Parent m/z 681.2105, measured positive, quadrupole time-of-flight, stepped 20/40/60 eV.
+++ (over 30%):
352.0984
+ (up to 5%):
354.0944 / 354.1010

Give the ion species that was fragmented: [2M+Na]+
Calculate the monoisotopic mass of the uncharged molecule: 329.1097
Chemical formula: C15H20FNO4S
